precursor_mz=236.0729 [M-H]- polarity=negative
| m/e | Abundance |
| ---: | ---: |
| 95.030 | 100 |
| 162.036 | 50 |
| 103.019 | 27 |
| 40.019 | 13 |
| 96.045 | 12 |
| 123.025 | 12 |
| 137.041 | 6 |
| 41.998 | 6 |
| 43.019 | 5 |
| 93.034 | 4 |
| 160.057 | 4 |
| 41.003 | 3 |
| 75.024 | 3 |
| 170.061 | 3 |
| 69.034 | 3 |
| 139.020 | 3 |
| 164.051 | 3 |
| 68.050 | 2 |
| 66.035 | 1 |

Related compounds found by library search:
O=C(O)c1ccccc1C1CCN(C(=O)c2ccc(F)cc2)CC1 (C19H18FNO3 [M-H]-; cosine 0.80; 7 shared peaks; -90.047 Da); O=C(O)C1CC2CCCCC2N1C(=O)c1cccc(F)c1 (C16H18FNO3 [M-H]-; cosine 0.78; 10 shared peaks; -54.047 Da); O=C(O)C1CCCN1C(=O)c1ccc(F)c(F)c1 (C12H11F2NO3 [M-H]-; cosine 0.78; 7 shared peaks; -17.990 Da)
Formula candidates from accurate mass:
C12H12FNO3 (+0.2 ppm), C10H14F3NS (+1.1 ppm), C6H13FN5O2P (+4.6 ppm), C9H13F2NO4 (-4.6 ppm); 7 CHNOPSFCl formulas within 5 ppm
Formula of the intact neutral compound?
C12H12FNO3
Which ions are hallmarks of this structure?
41.998 = cyanate
Top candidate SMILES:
O=C(O)C1CCCN1C(=O)c1ccc(F)cc1
Best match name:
1-(4-fluorobenzoyl)pyrrolidine-2-carboxylic acid
MS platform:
Orbitrap ID-X
Energy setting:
60% (normalized)
